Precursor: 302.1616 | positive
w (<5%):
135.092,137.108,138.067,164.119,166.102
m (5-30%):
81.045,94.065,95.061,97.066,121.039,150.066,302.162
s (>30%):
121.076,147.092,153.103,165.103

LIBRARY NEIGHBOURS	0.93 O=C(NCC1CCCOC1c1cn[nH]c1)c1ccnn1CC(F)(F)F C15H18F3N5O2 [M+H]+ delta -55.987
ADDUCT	[M+H]+
FORMULA	C15H19N5O2
SMILES	c1[nH]ncc1C1OCCCC1CNC(=O)c1cncnc1C
NAME	4-methyl-N-{[(2R,3S)-2-(1H-pyrazol-4-yl)oxan-3-yl]methyl}pyrimidine-5-carboxamide
INSTRUMENT	Bruker timsTOF Pro 2
COLLISION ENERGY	20 eV
CCS	173.7
